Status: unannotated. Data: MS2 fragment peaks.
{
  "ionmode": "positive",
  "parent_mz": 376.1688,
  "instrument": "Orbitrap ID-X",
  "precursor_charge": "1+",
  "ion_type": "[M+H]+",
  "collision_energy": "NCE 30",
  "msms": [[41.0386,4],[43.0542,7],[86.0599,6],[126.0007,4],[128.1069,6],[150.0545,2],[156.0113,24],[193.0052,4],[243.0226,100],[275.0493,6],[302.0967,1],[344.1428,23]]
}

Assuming [M+H]+, what neutral mass results? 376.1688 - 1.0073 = 375.1615 Da.
Even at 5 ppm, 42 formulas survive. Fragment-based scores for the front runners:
C19H25N3O3S -0.4 ppm, 98%
C14H26ClN7OS +1.9 ppm, 97%
C13H31Cl2N5OS -3.0 ppm, 96%
Fragment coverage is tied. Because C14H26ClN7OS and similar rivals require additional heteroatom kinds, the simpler C19H25N3O3S is chosen (-0.4 ppm; RDBE 9).
Annotated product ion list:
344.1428 C18H22N3O2S+, loss of methanol (CH4O)
275.0493 C13H11N2O3S+, loss of C6H15N
243.0226 C12H7N2O2S+, loss of C7H19NO
156.0113 C6H6NO2S+, loss of C13H20N2O
43.0542 C3H7+, loss of C16H19N3O3S
Hence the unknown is C(=O)(c1ccc(NC(=O)c2scnc2COC)cc1)N(CCC)CCC, corresponding to C19H25N3O3S.
